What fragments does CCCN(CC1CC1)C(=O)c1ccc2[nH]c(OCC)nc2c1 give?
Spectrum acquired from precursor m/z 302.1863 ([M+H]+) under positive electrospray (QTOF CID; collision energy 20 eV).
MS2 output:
picco 161.035 int. 16
picco 189.066 int. 61
picco 220.108 int. 4
picco 232.108 int. 2
picco 248.140 int. 7
picco 274.155 int. 49
picco 302.187 int. 100
Ion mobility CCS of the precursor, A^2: 177.5
